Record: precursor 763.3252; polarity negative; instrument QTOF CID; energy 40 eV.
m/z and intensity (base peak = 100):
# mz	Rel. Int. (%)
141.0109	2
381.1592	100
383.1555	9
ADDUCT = [2M-H]-
FORMULA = C19H27ClN2O4
SMILES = CCN(CC(=O)O)C1CCN(C(=O)C(C)Oc2ccc(Cl)cc2C)CC1
